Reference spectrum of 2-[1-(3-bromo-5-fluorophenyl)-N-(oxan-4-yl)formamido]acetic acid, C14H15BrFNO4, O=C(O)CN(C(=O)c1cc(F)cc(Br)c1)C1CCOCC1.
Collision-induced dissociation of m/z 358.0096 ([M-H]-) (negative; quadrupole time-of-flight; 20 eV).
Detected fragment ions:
-----
78.918 [51] (Br-)
172.941 [12] (C6H3BrF-)
228.954 [7]
229.962 [13] (C8H6BrFNO-)
234.094 [6] (C13H13FNO2-)
284.008 [4] (C12H12BrFNO-)
314.020 [24] (C13H14BrFNO2-)
358.009 [100] (C14H14BrFNO4-)
-----
